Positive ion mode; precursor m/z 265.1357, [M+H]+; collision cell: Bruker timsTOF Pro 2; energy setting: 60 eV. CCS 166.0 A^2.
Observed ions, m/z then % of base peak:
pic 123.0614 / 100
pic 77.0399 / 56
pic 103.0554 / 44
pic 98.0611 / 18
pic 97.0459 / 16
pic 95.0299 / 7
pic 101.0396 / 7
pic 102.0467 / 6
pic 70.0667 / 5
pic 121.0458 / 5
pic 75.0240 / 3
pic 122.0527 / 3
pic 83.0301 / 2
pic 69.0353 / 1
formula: C14H17FN2O2
smiles: Cc1cc(CNC(=O)CN2CCCC2=O)ccc1F
